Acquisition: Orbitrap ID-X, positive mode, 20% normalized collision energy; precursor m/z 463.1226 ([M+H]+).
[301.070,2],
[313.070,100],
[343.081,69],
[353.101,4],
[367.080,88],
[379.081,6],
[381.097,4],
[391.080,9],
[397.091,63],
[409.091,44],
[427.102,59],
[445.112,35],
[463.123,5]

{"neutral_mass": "462.1162", "candidate_formulas": "C13H21F3N6O7S (+1.9 ppm), C22H22O11 (-1.9 ppm), C14H14F4N10O4 (+3.8 ppm), C16H20F2N6O6S (+4.4 ppm), C14H22F4N6O3S2 (+4.8 ppm); 188 CHNOPSFCl formulas within 5 ppm", "formula": "C22H22O11", "neutral_losses": "H2O (water) to 445.112, H4O2 (two waters) to 427.102", "groups": "phenol; alcohol; methoxy; benzene ring", "smiles": "c1c(OC)c(C2OC(CO)C(O)C(O)C2O)c(O)c2c(=O)cc(-c3ccc(O)c(O)c3)oc12", "name": "Swertiajaponin", "reported_from": "Swertia japonica, Swertia leducii and 5 more"}
